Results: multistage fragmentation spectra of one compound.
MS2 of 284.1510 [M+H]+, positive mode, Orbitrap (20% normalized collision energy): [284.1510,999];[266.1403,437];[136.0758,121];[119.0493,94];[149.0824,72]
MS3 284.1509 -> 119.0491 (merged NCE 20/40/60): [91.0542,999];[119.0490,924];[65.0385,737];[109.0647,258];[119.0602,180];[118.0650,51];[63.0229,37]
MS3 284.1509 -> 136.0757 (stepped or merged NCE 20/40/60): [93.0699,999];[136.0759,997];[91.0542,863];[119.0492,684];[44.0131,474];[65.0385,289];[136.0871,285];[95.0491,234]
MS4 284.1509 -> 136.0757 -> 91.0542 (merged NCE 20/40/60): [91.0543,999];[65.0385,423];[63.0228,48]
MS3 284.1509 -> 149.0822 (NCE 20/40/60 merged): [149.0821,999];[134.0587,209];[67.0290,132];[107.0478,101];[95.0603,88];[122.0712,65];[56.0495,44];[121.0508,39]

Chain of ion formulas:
C15H18N5O+ -(C7H11N5)-> C8H7O+
C15H18N5O+ -(C7H8N4)-> C8H10NO+ -(CH3NO)-> C7H7+
C15H18N5O+ -(C8H9NO)-> C7H9N4+
formula	C15H17N5O
smiles	CCc1nn(C)c2n[nH]c(NC(=O)c3ccc(C)cc3)c12
